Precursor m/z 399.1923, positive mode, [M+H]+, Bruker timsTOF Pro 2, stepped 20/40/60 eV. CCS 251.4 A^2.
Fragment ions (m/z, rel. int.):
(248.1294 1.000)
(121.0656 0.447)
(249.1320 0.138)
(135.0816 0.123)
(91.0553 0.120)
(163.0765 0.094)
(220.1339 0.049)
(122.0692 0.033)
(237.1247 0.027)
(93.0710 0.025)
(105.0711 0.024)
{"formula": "C22H26N2O5", "diagnostic_ions": "91.0553 = benzyl/tropylium", "groups": "amide; methoxy; benzene ring", "smiles": "CCN(CC(=O)Nc1ccc2c(c1)OCCO2)C(=O)CCc1ccccc1OC"}
